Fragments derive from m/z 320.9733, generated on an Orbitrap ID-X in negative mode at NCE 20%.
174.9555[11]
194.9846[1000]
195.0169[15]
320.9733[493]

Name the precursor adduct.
[M-H]-
What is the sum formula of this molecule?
C13H7ClN2O4S
Exercise: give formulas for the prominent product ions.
194.9846 C9H4ClO3-
Elucidated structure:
O=C(Nc1nccs1)c1c(O)c2cc(Cl)ccc2oc1=O
